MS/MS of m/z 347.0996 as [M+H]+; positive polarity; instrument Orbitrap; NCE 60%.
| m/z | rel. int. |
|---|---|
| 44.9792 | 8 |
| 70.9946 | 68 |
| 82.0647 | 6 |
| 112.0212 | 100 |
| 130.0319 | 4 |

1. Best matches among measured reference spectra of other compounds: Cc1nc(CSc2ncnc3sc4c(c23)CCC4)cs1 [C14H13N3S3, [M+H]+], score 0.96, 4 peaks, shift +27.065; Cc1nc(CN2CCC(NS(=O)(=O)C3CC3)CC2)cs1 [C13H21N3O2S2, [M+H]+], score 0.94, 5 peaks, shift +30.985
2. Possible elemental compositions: C10H17F3N4O4S (+0.2 ppm), C16H18N4OS2 (+0.3 ppm), C10H15ClF4N6O (-2.5 ppm), C7H15F5N4O6 (+3.3 ppm); 52 CHNOPSFCl formulas within 5 ppm
3. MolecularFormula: C16H18N4OS2
4. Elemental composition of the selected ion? C16H19N4OS2+
5. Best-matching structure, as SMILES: Cc1nc(CN2CCC(c3nnc(-c4ccsc4)o3)CC2)cs1
